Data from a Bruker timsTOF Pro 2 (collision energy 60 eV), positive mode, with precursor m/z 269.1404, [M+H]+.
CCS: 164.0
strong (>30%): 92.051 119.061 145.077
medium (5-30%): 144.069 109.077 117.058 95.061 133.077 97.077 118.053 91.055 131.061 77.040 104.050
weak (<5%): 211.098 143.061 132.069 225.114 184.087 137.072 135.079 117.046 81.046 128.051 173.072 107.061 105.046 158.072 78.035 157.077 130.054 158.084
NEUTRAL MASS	268.1324
PRECURSOR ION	C15H17N4O+
FRAGMENTS	145.077 C9H9N2+; 144.069 C9H8N2+; 119.061 C7H7N2+; 109.077 C6H9N2+; 92.051 C6H6N+
FORMULA	C15H16N4O
RDBE	10
GROUPS	pyridine; imidazole; pyrimidine
SMILES	Cc1ncn(Cc2cc(=O)n3cccc(C)c3n2)c1C
NAME	2-[(4,5-dimethyl-1H-imidazol-1-yl)methyl]-9-methyl-4H-pyrido[1,2-a]pyrimidin-4-one
